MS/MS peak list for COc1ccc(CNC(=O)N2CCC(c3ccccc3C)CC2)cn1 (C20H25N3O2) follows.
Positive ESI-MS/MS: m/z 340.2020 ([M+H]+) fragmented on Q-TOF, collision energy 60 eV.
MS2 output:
mass/charge,RA
165.0664,1000
133.0402,649
108.0448,531
150.0426,195
105.0450,192
123.0683,163
78.0338,120
106.0292,116
Collision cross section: 193.6
